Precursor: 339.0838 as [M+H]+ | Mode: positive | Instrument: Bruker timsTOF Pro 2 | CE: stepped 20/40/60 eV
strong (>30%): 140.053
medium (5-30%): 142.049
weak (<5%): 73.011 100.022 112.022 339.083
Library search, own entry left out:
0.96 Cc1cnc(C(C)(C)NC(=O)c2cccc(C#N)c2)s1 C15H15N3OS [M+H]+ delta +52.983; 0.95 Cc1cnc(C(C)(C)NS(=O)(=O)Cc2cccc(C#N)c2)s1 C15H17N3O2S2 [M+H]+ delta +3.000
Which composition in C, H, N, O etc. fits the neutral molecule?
C15H18N2O3S2
Moieties:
amide; sulfone; benzene ring; thiazole
Proposed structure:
Cc1csc(C(C)(C)NC(=O)c2cccc(S(C)(=O)=O)c2)n1
